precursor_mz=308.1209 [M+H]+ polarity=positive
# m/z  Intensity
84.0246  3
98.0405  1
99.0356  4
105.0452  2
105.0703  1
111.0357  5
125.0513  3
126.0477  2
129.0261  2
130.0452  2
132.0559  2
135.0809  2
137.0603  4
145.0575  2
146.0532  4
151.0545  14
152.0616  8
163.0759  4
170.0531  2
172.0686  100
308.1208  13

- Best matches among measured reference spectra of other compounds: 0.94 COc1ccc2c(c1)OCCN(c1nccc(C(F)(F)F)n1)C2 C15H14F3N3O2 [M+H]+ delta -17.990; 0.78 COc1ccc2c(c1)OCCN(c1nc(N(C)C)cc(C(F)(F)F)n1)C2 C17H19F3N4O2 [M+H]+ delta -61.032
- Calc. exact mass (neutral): 307.1132
- Chemical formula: C15H15F2N3O2
- Loss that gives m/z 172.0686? C8H8O2
- Structure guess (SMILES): COc1ccc2c(c1)OCCN(c1nccc(C(F)F)n1)C2
- MS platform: Bruker timsTOF Pro 2
- Collision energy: 20/40/60 eV combined
- Collision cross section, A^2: 167.4
